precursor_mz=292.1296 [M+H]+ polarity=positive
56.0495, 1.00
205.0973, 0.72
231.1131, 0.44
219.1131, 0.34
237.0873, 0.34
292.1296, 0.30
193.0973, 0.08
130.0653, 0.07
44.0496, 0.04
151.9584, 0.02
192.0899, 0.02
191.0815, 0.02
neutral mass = 291.1219
formula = C14H17N3O4
smiles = NCC1CN(c2ccc(N3CCOCC3=O)cc2)C(=O)O1
instrument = Orbitrap ID-X
collision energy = 30% (normalized)
